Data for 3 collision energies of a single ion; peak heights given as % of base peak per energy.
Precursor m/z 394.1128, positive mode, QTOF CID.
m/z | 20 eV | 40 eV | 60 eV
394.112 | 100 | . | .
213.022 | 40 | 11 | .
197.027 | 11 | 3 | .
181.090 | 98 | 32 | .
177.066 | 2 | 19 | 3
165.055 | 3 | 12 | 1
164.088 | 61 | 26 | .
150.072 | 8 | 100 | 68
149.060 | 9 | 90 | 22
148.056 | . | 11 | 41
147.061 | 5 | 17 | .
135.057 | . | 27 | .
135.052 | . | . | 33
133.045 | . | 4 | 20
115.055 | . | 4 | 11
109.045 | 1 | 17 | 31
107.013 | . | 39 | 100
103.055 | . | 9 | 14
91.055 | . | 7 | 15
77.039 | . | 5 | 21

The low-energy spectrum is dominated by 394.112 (C19H21FNO5S+), the high-energy spectrum by 107.013 (C6H3O2+).
Adduct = [M+H]+
Fragments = 213.022 C9H9O4S+, 164.088 C10H11FN+, 150.072 C9H9FN+, 148.056 C9H7FN+, 147.061 C10H8F+, 133.045 C9H6F+, 109.045 C7H6F+, 107.013 C6H3O2+
Formula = C19H20FNO5S
Smiles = O=S(=O)(c1ccc2c(c1)OCCCO2)N1CCOC(c2ccc(F)cc2)C1
Name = 4-(3,4-dihydro-2H-1,5-benzodioxepine-7-sulfonyl)-2-(4-fluorophenyl)morpholine
